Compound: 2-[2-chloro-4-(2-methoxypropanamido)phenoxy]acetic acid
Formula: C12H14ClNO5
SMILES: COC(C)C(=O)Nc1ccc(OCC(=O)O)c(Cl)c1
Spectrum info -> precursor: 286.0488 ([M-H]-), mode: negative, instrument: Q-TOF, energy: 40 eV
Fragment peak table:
strong (>30%): 228.0437 [C10H11ClNO3-] 153.0114 [C8H6ClO-] 140.9983
medium (5-30%): 192.0664 [C10H10NO3-] 167.9859 [C7H3ClNO2-] 160.0400 [C9H6NO2-]
weak (<5%): 196.0172 [C9H7ClNO2-]
CCS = 175.4
